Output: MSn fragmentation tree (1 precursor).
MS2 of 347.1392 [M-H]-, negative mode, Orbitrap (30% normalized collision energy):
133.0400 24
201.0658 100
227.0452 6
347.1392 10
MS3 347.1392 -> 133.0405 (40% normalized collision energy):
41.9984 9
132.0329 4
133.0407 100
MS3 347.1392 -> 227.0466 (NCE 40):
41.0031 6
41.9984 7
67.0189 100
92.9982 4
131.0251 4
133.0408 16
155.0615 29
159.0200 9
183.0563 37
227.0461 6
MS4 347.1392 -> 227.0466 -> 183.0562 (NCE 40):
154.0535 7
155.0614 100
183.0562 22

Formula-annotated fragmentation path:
C21H19N2O3- -(C14H14O2)-> C7H5N2O-
C21H19N2O3- -(C9H12)-> C12H7N2O3- -(CO2)-> C11H7N2O-
Q: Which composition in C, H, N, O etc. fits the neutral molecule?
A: C21H20N2O3
Q: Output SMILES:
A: CCC(C(=O)Nc1ccccc1NC(=O)c1ccco1)c1ccccc1
